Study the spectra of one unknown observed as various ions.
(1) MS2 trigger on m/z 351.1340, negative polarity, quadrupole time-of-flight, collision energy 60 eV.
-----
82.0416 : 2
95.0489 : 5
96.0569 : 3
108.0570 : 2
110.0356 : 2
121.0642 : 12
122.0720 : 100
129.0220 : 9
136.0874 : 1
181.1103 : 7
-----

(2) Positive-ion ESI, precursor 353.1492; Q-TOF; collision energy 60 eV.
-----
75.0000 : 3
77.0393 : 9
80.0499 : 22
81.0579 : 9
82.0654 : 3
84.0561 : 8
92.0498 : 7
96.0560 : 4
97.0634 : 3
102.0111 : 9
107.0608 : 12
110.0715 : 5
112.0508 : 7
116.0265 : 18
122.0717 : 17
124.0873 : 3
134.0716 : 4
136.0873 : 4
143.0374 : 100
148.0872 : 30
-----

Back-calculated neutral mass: 352.1413 from 351.1340 as [M-H]-, 352.1419 from 353.1492 as [M+H]+.
{"formula": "C15H21ClN6O2", "fragments": "from the [M-H]- precursor, 181.1103 C8H13N4O-; 129.0220 C5H6ClN2-; 122.0720 C6H8N3-; 96.0569 C4H6N3-; 95.0489 C6H7O-", "smiles": "C1(CNC(=O)Cn2nc(C)c(Cl)c2C)CCC(c2nc(C)n[nH]2)O1"}
